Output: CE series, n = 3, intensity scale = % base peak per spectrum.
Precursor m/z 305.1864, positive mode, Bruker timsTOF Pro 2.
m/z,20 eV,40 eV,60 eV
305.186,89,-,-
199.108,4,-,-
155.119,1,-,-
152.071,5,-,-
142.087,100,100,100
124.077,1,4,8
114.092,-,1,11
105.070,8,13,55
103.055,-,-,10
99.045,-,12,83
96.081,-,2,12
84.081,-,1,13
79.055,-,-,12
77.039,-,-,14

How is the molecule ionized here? [M+H]+
Assign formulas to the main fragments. 142.087 C7H12NO2+; 114.092 C6H12NO+; 105.070 C8H9+; 99.045 C5H7O2+; 96.081 C6H10N+; 84.081 C5H10N+; 79.055 C6H7+; 77.039 C6H5+
Assigned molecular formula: C17H24N2O3
Structure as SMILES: Cc1ccccc1CN(C)C(=O)CN1CCCC(C(=O)O)C1
What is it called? 1-({methyl[(2-methylphenyl)methyl]carbamoyl}methyl)piperidine-3-carboxylic acid
